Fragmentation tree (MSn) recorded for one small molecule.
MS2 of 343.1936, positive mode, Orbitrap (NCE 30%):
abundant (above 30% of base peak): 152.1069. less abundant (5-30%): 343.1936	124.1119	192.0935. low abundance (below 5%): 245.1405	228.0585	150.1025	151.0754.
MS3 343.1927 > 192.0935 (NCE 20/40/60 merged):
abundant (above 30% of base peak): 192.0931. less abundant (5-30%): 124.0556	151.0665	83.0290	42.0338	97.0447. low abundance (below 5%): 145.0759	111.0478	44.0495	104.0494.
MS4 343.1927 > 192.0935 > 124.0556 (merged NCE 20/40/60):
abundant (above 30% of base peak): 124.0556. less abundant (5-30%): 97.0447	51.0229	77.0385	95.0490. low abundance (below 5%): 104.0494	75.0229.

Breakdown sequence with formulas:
C19H24FN4O+ -(C9H13NO)-> C10H11FN3+
Adduct: [M+H]+
Formula: C19H23FN4O
Smiles: C1CC1N1CCC(C(=O)Nc2cc(C)nn2-c2ccccc2F)CC1
